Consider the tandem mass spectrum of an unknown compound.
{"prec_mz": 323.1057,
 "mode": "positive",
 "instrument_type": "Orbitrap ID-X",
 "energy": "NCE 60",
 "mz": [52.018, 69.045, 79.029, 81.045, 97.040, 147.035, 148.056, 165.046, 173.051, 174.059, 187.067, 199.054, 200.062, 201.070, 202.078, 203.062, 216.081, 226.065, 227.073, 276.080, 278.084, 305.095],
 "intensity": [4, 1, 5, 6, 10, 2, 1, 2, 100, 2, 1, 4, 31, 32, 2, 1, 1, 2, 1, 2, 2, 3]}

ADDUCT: [M+H]+
NEUTRAL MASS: 322.0978
PRECURSOR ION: C16H12FN6O+
FRAGMENTS: 200.062 C11H7FN3+, 81.045 C4H5N2+, 79.029 C4H3N2+
FORMULA: C16H11FN6O
RDBE: 14
CLASS: Organoheterocyclic compounds > Diazanaphthalenes > Benzodiazines
GROUPS: amide; benzene ring; aryl fluoride
SMILES: O=C(NNc1nc2cc(F)ccc2n2cccc12)c1cnccn1
